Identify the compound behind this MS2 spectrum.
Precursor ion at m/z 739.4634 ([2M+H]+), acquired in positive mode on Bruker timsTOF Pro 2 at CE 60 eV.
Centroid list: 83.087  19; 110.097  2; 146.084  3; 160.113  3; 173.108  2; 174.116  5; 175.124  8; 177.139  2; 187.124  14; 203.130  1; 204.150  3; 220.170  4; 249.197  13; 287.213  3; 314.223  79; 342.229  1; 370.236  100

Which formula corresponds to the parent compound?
C19H27N7O
2D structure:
CC1(C(=O)NCC23CCCC2CN(c2ccc4nnnn4n2)C3)CCCC1
